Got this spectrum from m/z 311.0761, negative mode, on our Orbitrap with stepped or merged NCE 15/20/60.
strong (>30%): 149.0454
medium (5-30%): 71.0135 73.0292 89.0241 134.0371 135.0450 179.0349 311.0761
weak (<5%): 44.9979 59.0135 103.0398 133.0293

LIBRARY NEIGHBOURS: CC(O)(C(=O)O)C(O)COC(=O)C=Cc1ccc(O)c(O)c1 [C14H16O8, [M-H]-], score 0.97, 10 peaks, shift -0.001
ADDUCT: [M-H]-
NEUTRAL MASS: 312.0845
CANDIDATE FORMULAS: C14H15F2N2O2P (-1.7 ppm), C10H18ClFN4O2S (+3.4 ppm), C14H16O8 (-3.7 ppm), C10H12F4N4O3 (-3.8 ppm); 31 CHNOPSFCl formulas within 5 ppm
FORMULA: C14H16O8
FRAGMENTS: 179.0349 C9H7O4-, 149.0454 C5H9O5-, 135.0450 C8H7O2-, 89.0241 C3H5O3-, 73.0292 C3H5O2-
CLASS: Hydroxycinnamic acids and derivatives
NP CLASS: Shikimates and Phenylpropanoids; Phenylpropanoids (C6-C3); Cinnamic acids and derivatives
SMILES: OC(CO)C(C)(OC(=O)C=Cc1ccc(O)c(O)c1)C(=O)O
NAME: (2S,3S)-2-[(E)-3-(3,4-dihydroxyphenyl)prop-2-enoyl]oxy-3,4-dihydroxy-2-methylbutanoic acid
REPORTED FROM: Bidens pilosa
